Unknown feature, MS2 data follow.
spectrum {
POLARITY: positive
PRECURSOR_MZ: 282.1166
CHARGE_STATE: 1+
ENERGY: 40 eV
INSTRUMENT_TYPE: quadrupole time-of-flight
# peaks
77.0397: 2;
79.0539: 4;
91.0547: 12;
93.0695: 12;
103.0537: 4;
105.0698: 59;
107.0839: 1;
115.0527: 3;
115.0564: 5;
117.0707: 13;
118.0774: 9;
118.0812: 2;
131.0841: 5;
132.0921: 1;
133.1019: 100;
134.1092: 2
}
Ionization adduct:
[M+H-H2O]+
Which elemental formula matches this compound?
C14H21NO4S
Assigned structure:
Cc1cc(C)c(C)c(S(=O)(=O)NCCCC(=O)O)c1C
